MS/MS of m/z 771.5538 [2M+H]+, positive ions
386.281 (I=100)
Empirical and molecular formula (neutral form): C23H35N3O2. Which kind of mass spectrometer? Bruker timsTOF Pro 2. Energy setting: 20 eV. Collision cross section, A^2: 287.2.
